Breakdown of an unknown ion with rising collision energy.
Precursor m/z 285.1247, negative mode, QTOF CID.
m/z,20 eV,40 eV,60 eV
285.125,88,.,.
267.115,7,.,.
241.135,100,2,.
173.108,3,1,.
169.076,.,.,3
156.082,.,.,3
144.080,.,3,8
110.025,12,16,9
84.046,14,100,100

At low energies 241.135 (C15H17N2O-) dominates the spectrum; 84.046 (C4H6NO-) does so at high energies.
Precursor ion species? [M-H]-. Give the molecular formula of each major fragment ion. 241.135 C15H17N2O-, 110.025 C5H4NO2-, 84.046 C4H6NO-. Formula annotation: C16H18N2O3. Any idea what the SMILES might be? Cc1ccc2c(CCNC(=O)C3CC3C(=O)O)c[nH]c2c1.
